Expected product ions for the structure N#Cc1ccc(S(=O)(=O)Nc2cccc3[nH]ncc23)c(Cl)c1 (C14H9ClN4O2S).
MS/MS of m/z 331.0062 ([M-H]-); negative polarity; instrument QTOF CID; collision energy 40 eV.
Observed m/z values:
267.044 45
238.030 40
231.067 100
230.059 65
204.057 36
203.058 94
202.054 21
180.058 5
176.051 7
165.045 20
151.991 27
135.996 23 C7H3ClN-
132.056 43 C7H6N3-
131.049 49
115.030 21 C7H3N2-
90.010 15
CCS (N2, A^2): 169.1
